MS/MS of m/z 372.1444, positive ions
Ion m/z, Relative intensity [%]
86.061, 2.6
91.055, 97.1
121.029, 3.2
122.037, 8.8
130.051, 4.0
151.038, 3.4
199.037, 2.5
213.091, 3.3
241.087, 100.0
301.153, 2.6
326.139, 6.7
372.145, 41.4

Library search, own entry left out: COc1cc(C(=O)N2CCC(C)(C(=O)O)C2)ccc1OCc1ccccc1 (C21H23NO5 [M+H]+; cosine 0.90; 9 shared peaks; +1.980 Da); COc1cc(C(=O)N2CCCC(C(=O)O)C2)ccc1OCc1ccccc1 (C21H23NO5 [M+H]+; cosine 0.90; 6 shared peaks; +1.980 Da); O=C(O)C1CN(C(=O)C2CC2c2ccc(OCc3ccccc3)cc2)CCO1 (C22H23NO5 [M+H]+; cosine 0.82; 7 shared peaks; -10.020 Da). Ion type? [M+H]+. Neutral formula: C20H21NO6. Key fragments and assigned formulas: 326.139 C19H20NO4+; 241.087 C15H13O3+; 130.051 C5H8NO3+; 122.037 C7H6O2+; 91.055 C7H7+. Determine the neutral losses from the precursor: CH2O2 (formic acid (or H2O + CO)) to 326.139. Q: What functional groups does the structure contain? carboxylic acid; amide; methoxy; benzene ring; morpholine. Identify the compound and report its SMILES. OC(=O)C1CN(C(=O)c2ccc(OCc3ccccc3)c(OC)c2)CCO1. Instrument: Bruker timsTOF Pro 2. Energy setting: stepped 20/40/60 eV. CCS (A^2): 190.9.
